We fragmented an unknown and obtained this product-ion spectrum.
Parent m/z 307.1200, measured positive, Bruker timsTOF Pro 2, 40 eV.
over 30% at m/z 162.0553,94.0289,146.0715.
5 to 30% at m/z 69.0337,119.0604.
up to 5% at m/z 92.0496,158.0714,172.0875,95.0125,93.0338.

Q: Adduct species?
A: [M+H]+
Q: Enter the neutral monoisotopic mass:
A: 306.1117
Q: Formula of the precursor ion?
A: C17H15N4O2+
Q: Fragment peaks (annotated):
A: 172.0875 C10H10N3+, 162.0553 C9H8NO2+, 158.0714 C9H8N3+, 146.0715 C8H8N3+, 94.0289 C5H4NO+, 92.0496 C6H6N+, 69.0337 C4H5O+
Q: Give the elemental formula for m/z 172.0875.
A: C10H10N3+
Q: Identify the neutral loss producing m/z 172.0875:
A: C7H5NO2
Q: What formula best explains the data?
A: C17H14N4O2
Q: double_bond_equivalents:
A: 13
Q: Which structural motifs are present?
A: pyridine, furan, imidazole
Q: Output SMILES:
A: Cc1oc(-c2ccco2)nc1Cn1ccnc1-c1ccccn1
Q: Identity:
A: 2-(1-{[2-(furan-2-yl)-5-methyl-1,3-oxazol-4-yl]methyl}-1H-imidazol-2-yl)pyridine
